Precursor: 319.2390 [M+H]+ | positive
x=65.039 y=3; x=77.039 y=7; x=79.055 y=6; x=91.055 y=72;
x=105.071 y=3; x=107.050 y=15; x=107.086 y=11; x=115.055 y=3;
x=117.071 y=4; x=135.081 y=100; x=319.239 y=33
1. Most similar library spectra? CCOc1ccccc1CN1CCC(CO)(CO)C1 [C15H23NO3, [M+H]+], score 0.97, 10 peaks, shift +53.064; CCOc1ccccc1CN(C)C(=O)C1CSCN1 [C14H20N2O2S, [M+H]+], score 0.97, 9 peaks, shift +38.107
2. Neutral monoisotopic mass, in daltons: 318.2307
3. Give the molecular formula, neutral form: C19H30N2O2
4. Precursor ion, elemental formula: C19H31N2O2+
5. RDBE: 6
6. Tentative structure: CCOc1ccccc1CN(C)CC(=O)NCC1CCCCC1
7. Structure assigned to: N-(cyclohexylmethyl)-2-{[(2-ethoxyphenyl)methyl](methyl)amino}acetamide
8. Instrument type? Bruker timsTOF Pro 2
9. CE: stepped 20/40/60 eV
10. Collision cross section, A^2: 183.1
